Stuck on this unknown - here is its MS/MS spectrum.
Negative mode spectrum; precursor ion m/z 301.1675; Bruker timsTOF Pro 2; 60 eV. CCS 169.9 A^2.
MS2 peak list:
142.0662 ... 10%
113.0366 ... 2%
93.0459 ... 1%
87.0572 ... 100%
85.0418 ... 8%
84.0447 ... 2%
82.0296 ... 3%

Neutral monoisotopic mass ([M-H]-): 301.1675 + 1.0073 = 302.1748 Da
Candidate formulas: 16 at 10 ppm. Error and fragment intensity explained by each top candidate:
C16H22N4O2 +1.7 ppm, 100%
C13H23FN4O3 -2.1 ppm, 92%
C14H27N2O3P -3.8 ppm, 92%
C9H19FN10O +6.8 ppm, 99%
m/z 113.0366: C4H5N2O2- (C16H22N4O2); unassigned (C9H19FN10O).
Best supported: C16H22N4O2, mass error +1.7 ppm, RDBE 8.
Annotated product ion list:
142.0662 C10H8N-, loss of C6H13N3O2
87.0572 C3H7N2O-, loss of C13H14N2O
85.0418 C3H5N2O-, loss of C13H16N2O
Fragment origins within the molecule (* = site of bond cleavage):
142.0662 *C(*)Cc1c[nH]c2ccccc12
Assigned: (2S)-3-(1H-indol-3-yl)-N-methyl-2-[3-(methylamino)propanamido]propanamide / C16H22N4O2 / CNCCC(=O)NC(Cc1c[nH]c2ccccc12)C(=O)NC
Stereochemistry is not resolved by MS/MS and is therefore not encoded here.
